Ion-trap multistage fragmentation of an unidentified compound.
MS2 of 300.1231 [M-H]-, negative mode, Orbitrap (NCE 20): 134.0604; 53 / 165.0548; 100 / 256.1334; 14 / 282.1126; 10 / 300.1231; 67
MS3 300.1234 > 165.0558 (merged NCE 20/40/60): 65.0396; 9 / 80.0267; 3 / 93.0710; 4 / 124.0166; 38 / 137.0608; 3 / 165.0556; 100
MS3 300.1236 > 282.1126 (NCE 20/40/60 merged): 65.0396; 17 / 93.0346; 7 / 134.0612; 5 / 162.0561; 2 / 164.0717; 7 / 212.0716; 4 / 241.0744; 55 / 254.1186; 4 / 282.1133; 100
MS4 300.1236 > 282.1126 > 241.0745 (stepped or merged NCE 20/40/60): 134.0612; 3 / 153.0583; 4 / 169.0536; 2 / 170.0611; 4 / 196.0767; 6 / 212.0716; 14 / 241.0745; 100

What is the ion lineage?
C17H18NO4- -(C8H9NO)-> C9H9O3-
C17H18NO4- -(H2O)-> C17H16NO3- -(C3H5)-> C14H11NO3-
Which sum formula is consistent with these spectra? C17H19NO4. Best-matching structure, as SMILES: CC(=O)c1cccc(NC(=O)C2C3CCC(C3)C2C(=O)O)c1.
